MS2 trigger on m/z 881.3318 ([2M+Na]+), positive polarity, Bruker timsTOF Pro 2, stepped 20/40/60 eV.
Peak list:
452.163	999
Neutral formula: C22H27N3O4S. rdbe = 11.
